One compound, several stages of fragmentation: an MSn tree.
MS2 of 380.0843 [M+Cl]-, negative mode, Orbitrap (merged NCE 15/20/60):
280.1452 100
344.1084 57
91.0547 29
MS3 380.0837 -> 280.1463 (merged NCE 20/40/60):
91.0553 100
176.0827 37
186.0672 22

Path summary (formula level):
C17H19ClN3O3S- -(ClHO2S)-> C17H18N3O-
1. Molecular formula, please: C17H19N3O3S
2. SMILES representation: Cc1cc2c(cc1NC(=O)Cc1ccccc1)N(C)S(=O)(=O)N2C
